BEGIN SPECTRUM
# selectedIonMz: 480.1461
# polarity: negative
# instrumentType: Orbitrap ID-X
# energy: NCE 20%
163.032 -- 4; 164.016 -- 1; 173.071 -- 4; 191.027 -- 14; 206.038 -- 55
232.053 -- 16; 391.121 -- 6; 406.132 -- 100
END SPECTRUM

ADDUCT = [M+HCOO]-
FORMULA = C21H21N7O2S
FRAGMENTS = 206.038 C7H6N6S-; 191.027 C7H5N5S-
GROUPS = amide; benzene ring; indole; thiophene
SMILES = Cn1c(C(=O)NCCNC(=O)c2c(-n3cnnn3)sc3c2CCC3)cc2ccccc21
